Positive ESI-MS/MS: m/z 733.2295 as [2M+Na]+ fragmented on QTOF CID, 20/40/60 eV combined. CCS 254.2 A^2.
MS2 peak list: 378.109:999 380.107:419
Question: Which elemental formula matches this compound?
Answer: C17H22ClNO5
